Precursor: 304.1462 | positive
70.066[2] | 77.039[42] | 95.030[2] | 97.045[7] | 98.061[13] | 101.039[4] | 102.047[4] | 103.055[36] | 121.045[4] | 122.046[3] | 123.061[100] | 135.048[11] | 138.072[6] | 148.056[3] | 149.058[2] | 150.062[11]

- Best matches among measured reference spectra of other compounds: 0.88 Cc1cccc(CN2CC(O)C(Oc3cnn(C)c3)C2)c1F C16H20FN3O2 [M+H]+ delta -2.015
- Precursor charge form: [M+H]+
- Neutral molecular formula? C16H18FN3O2
- Key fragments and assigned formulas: 123.061 C8H8F+, 103.055 C8H7+, 77.039 C6H5+
- Proposed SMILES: c1(C2(C)CCC(=O)NC2)nc(Cc2cccc(C)c2F)no1
- Instrument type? Bruker timsTOF Pro 2
- Energy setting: 60 eV
- CCS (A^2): 167.3
